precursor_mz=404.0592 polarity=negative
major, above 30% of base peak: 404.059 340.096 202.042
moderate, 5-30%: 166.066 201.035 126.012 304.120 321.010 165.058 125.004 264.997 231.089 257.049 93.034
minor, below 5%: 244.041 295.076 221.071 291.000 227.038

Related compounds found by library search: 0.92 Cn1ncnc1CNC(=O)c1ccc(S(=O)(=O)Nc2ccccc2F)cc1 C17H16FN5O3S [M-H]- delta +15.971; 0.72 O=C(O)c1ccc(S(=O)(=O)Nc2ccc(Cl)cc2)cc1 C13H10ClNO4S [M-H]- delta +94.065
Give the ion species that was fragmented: [M-H]-
MolecularFormula: C17H16ClN5O3S
Report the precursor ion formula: C17H15ClN5O3S-
Rings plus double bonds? 12
Tentative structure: n1(C)ncnc1CNC(=O)c1ccc(S(=O)(=O)Nc2ccccc2Cl)cc1
MS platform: Bruker timsTOF Pro 2
Which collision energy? 40 eV
CCS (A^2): 198.3
